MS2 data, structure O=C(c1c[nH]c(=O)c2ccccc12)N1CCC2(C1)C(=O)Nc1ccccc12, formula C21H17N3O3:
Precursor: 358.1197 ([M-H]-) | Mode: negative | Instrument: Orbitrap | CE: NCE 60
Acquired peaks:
abundant (> 30 %): 144.045,158.061,187.087
less abundant (5–30 %): 41.998,132.045,172.064
low abundance (≤ 5 %): 130.066,131.037,169.040
